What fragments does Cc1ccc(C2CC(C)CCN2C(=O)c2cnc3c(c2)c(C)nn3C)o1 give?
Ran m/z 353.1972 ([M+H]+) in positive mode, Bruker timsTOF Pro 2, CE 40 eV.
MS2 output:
ProductMz  I(rel)  annotation
146.072  9  C8H8N3+
148.088  3  C8H10N3+
163.113  3  C11H15O+
174.067  100  C9H8N3O+
176.083  15  C9H10N3O+
178.123  21  C11H16NO+
256.109  10
CCS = 190.9
